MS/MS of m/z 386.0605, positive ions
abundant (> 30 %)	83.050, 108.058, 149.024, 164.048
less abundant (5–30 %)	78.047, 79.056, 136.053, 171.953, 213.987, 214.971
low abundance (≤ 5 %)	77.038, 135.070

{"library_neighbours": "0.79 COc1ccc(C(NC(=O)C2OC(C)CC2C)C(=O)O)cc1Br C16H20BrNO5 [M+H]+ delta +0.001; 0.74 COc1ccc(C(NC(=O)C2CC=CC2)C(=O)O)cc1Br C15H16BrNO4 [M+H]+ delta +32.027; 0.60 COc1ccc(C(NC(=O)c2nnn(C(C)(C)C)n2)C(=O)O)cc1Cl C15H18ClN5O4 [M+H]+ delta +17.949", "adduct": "[M+H]+", "formula": "C16H20BrNO5", "fragments": "214.971 C8H8BrO2+; 136.053 C8H8O2+; 108.058 C7H8O+; 83.050 C5H7O+; 78.047 C6H6+", "diagnostic_ions": "77.038 = phenyl", "smiles": "COc1ccc(C(NC(=O)CC2CCOCC2)C(=O)O)cc1Br", "instrument": "Bruker timsTOF Pro 2", "collision_energy": "60 eV", "ccs": "184.0"}
